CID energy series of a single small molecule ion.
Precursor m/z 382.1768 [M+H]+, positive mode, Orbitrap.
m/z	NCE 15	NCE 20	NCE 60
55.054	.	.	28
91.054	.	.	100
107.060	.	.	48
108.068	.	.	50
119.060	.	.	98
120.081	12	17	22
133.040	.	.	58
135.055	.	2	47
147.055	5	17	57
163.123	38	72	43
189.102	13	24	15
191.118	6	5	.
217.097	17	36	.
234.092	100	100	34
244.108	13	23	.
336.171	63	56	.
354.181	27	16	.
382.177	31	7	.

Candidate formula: C21H23N3O4. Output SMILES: c1ccc2c(c1)NC(=O)C(C(C)C)N2C(=O)NC(Cc1ccccc1)C(=O)O.
